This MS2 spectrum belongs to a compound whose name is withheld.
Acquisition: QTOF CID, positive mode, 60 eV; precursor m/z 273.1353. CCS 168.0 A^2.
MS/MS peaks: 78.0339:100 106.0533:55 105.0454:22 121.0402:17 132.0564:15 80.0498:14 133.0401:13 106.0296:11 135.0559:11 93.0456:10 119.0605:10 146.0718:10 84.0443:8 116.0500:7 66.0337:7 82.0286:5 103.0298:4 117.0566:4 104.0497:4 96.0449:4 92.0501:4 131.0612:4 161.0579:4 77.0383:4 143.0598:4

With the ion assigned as [M+H]+, the free molecule has mass 273.1353 - 1.0073 = 272.1280.
Formula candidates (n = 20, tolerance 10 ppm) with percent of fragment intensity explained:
C14H16N4O2 +2.6 ppm, 100%
C12H21N2O3P -3.5 ppm, 91%
C9H17ClN8 +5.7 ppm, 85%
C11H20N4O2S -9.8 ppm, 84%
C14H16N4O2 accounts for the largest share of fragment intensity and is selected (+2.6 ppm, RDBE 9).
Proposed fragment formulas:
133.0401 C7H5N2O+, loss of C7H12N2O
132.0564 C7H6N3+, loss of C7H11NO2
121.0402 C6H5N2O+, loss of C8H12N2O
106.0533 C6H6N2+, loss of C8H11N2O2
105.0454 C6H5N2+, loss of C8H12N2O2
80.0498 C5H6N+, loss of C9H11N3O2
78.0339 C5H4N+, loss of C9H13N3O2
Fragments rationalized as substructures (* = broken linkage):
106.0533 *CNc1ccc(*)cn1
105.0454 *CNc1ccc(*)cn1
80.0498 *c1ccc(*)nc1
78.0339 *c1ccc(*)nc1
The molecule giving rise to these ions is C=CCNC(=O)c1ccc(NCc2cc(C)on2)nc1 (C14H16N4O2).
